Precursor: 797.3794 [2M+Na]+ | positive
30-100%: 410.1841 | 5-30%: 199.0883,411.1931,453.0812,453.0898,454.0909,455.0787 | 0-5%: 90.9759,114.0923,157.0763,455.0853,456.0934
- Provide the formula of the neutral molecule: C24H25N3O2
- What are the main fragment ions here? 410.1841 C24H25N3NaO2+, 199.0883 C12H11N2O+, 157.0763 C10H9N2+, 114.0923 C6H12NO+
- Anyone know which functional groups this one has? amide, benzene ring, pyrazole
- Tentative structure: C1(C(=O)NC2CC2c2ccccc2)CCOC1c1cnn(Cc2ccccc2)c1
- Instrument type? Bruker timsTOF Pro 2
- Energy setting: 60 eV
- CCS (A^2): 272.3
